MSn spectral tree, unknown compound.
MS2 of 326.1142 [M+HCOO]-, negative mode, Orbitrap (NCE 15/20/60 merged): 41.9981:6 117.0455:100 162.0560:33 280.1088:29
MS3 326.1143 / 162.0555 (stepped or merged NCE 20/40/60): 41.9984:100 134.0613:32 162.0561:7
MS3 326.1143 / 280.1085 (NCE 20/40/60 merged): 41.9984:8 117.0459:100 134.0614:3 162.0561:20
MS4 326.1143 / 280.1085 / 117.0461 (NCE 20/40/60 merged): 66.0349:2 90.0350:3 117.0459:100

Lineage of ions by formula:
C17H16N3O4-, minus C8H8N2O2 gives C9H8NO2-
C17H16N3O4-, minus CH2O2 gives C16H14N3O2-, minus C9H9NO2 gives C7H5N2-
{"formula": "C16H15N3O2", "smiles": "N#Cc1ccc(NC(=O)NCC(O)c2ccccc2)cc1"}
